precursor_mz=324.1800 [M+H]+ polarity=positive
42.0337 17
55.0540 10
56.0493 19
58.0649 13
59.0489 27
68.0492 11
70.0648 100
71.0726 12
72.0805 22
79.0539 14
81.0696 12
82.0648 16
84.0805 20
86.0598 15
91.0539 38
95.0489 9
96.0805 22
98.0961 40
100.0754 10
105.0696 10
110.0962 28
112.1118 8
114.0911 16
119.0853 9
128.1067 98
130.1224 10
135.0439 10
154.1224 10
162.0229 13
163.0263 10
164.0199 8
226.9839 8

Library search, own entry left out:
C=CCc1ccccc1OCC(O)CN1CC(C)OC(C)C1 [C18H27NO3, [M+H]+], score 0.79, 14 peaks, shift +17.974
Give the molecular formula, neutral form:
C17H25NO5
Propose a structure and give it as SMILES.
COC(=O)c1ccc(OCC(O)CN2CC(C)OC(C)C2)cc1
Instrument:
Orbitrap ID-X
Collision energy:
NCE 60%
